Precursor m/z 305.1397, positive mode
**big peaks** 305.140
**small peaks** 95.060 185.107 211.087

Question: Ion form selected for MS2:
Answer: [M+H]+
Question: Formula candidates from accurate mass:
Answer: C18H16N4O (0.0 ppm), C12H21ClF4N2 (-1.7 ppm), C15H25FOS2 (-2.2 ppm), C10H20N6O3S (+2.2 ppm), C7H19ClF2N8O (-4.7 ppm); 18 CHNOPSFCl formulas within 5 ppm
Question: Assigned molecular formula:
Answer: C18H16N4O
Question: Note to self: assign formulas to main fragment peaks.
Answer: 211.087 C13H11N2O+; 95.060 C5H7N2+
Question: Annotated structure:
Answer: c1(Cc2ccc(NC(=O)c3ccnnc3C)cc2)ccncc1
Question: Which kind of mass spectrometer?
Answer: Orbitrap ID-X
Question: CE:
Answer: NCE 20
